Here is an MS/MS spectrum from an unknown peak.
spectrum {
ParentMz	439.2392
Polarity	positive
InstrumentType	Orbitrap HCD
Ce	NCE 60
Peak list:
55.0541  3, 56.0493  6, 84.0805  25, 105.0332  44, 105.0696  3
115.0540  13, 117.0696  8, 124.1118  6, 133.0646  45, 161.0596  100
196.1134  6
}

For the [M+H]+ case the neutral comes to 439.2392 - 1.0073 = 438.2319 Da.
5 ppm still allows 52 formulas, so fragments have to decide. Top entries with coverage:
C26H31FN2O3 +0.1 ppm, 100%
C23H32F2N2O4 -2.5 ppm, 100%
C19H28F2N8O2 +3.6 ppm, 100%
NOTE: C26H31FN2O3 and C23H32F2N2O4 tie on coverage -> reporting C26H31FN2O3 (+0.1 ppm, RDBE 12)
Given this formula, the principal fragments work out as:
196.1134 C11H15FNO+, loss of C15H17NO2
161.0596 C10H9O2+, loss of C16H23FN2O
133.0646 C9H9O+, loss of C17H23FN2O2
124.1118 C8H14N+, loss of C18H18FNO3
117.0696 C9H9+, loss of C17H23FN2O3
115.0540 C9H7+, loss of C17H25FN2O3
105.0332 C7H5O+, loss of C19H27FN2O2; benzoyl
84.0805 C5H10N+, loss of C21H22FNO3; tetrahydropyridinium (piperidine type)
56.0493 C3H6N+, loss of C23H26FNO3
Final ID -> O=C(CCC(=O)N1CCC(N2CCC(Oc3ccccc3F)CC2)CC1)c1ccccc1 | C26H31FN2O3
